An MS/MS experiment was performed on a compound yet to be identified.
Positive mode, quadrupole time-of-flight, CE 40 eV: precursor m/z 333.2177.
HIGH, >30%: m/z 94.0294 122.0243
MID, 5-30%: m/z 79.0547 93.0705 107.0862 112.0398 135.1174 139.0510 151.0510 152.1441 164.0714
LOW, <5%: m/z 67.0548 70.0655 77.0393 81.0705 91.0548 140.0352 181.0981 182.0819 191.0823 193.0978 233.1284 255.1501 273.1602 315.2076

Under [M+H]+, neutral M equals 333.2177 - 1.0073 = 332.2104 Da.
Entry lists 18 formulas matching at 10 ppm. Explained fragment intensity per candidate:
C19H28N2O3 +1.3 ppm, 98%
C13H29N6O2P +4.4 ppm, 51%
C12H25FN8O2 +5.9 ppm, 51%
C15H24N8O +9.4 ppm, 46%
C14H26F2N6O -9.6 ppm, 45%
Of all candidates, C19H28N2O3 explains the product ions best (+1.3 ppm, RDBE 7).
Taking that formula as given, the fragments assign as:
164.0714 C9H10NO2+, loss of C10H19NO
152.1441 C10H18N+, loss of C9H11NO3
151.0510 C7H7N2O2+, loss of C12H22O
135.1174 C10H15+, loss of C9H14N2O3
122.0243 C6H4NO2+, loss of C13H25NO
107.0862 C8H11+, loss of C11H18N2O3
94.0294 C5H4NO+, loss of C14H25NO2
93.0705 C7H9+, loss of C12H20N2O3
79.0547 C6H7+, loss of C13H22N2O3
The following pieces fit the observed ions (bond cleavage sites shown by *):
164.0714 *C(=O)c1ccc(OC(C)C)cn1
152.1441 *C1CCCCC1C1CCCN1*
122.0243 *Oc1ccc(C(*)=O)nc1
94.0294 *Oc1ccc(*)nc1
So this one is 2-{1-[5-(propan-2-yloxy)pyridine-2-carbonyl]pyrrolidin-2-yl}cyclohexan-1-ol, C19H28N2O3, with SMILES O=C(c1ccc(OC(C)C)cn1)N1CCCC1C1CCCCC1O.
